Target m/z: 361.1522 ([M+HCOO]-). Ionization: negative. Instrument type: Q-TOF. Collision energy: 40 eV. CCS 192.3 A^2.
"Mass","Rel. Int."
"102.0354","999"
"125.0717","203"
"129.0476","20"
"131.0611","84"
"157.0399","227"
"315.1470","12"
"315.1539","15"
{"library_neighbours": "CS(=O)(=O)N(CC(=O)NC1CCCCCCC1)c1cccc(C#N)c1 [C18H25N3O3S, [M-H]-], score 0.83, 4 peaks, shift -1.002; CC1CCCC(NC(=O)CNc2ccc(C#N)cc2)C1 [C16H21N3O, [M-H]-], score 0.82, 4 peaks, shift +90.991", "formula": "C16H20N4O3", "groups": "methoxy, nitrile, urea, carbamate, benzene ring, piperidine", "smiles": "C1C(NC(=O)NCc2ccc(C#N)cc2)CCCN1C(=O)OC", "name": "methyl 3-({[(4-cyanophenyl)methyl]carbamoyl}amino)piperidine-1-carboxylate"}
